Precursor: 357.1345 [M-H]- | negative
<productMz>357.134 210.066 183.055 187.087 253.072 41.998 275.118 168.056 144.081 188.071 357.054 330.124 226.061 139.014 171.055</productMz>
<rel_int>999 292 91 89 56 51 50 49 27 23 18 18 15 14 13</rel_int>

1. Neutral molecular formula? C21H18N4O2
2. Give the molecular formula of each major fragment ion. 253.072 C13H9N4O2-; 210.066 C12H8N3O-; 168.056 C10H6N3-; 41.998 CNO-
3. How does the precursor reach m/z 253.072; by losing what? C8H8
4. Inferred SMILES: O=C(Cc1nnc(-c2ccc3ncccc3c2)o1)NCCc1ccccc1
5. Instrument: Orbitrap ID-X
6. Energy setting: NCE 20%
